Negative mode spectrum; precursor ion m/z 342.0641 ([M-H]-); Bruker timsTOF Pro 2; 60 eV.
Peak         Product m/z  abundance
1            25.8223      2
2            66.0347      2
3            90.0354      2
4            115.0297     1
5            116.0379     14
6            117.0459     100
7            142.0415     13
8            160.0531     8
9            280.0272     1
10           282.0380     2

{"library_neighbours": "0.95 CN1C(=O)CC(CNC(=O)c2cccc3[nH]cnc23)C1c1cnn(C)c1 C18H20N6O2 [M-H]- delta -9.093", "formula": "C17H14ClN3O3", "smiles": "O=C(O)CC(NC(=O)c1ccc2[nH]ncc2c1)c1cccc(Cl)c1"}
